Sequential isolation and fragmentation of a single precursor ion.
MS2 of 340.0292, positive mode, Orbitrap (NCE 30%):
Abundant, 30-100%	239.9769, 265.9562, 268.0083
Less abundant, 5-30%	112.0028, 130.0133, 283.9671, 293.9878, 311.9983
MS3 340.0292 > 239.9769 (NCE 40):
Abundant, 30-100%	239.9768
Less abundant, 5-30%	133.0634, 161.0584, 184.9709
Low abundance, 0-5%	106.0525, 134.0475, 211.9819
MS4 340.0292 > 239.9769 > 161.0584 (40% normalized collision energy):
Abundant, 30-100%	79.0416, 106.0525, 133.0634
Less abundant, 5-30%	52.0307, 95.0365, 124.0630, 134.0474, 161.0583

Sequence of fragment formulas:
C13H15BrN3O3+ -(C5H8O2)-> C8H7BrN3O+
1. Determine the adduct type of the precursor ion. [M+H]+
2. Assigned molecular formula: C13H14BrN3O3
3. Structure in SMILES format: CCOc1nc(C(=O)N(CC)c2ccc(Br)cn2)co1
